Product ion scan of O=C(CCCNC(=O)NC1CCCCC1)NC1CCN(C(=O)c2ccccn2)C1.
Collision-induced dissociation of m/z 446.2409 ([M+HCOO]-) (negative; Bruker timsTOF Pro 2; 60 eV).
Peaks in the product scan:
m/z 84.045 I 51 (C4H6NO-)
m/z 101.072 I 61 (C4H9N2O-)
m/z 119.060 I 3 (C7H7N2-)
m/z 121.040 I 10 (C6H5N2O-)
m/z 135.056 I 9 (C7H7N2O-)
m/z 141.103 I 22 (C7H13N2O-)
m/z 146.058 I 2
m/z 160.053 I 4 (C8H6N3O-)
m/z 162.066 I 46 (C8H8N3O-)
m/z 173.072 I 15 (C10H9N2O-)
m/z 190.100 I 6 (C10H12N3O-)
m/z 247.121 I 8 (C12H15N4O2-)
m/z 247.124 I 3
m/z 275.152 I 100 (C14H19N4O2-)
Ion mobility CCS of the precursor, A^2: 210.2
